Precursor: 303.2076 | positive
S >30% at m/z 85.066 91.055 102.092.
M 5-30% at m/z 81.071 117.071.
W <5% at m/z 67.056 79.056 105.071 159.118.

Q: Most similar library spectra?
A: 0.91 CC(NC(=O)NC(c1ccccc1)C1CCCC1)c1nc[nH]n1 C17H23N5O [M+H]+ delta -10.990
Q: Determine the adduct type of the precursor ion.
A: [M+H]+
Q: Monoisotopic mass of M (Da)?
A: 302.1994
Q: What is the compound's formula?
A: C18H26N2O2
Q: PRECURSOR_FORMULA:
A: C18H27N2O2+
Q: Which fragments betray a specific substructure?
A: 91.055 = benzyl/tropylium
Q: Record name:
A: 3-(1-benzylcyclopentyl)-1-(oxan-4-yl)urea
Q: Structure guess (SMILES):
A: N(C(=O)NC1CCOCC1)C1(Cc2ccccc2)CCCC1
Q: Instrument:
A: Bruker timsTOF Pro 2
Q: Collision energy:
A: 40 eV
Q: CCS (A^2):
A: 169.0
